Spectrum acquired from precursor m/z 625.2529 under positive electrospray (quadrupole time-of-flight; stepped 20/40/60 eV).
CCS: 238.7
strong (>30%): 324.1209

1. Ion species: [2M+Na]+
2. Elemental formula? C17H19NO4
